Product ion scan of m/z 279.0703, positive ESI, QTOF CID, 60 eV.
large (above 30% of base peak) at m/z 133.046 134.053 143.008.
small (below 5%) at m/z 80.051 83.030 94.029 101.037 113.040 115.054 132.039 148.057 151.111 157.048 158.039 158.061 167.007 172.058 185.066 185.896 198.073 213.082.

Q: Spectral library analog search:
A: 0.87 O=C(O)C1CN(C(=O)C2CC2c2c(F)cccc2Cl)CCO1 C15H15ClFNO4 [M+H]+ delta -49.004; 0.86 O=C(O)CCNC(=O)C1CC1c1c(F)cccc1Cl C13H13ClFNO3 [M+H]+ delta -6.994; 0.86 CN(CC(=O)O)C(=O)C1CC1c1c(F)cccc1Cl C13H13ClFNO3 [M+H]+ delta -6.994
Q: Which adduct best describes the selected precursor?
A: [M+H]+
Q: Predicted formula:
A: C14H12ClFN2O
Q: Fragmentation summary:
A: 143.008 C7H5ClF+; 134.053 C9H7F+; 133.046 C9H6F+
Q: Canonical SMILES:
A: N#CC1(C(=O)NC2CC2c2ccc(Cl)c(F)c2)CC1
